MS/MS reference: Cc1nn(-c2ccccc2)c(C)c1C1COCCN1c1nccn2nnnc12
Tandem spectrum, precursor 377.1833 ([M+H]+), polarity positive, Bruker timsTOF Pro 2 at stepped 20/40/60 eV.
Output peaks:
{"ions": [[349.178,100],[173.108,80],[135.067,72],[215.119,62],[185.108,51],[152.082,49],[177.078,27],[199.120,26],[118.065,23],[108.056,22],[81.046,18],[198.103,18],[94.041,18],[144.081,17],[124.051,17],[377.184,17]]}
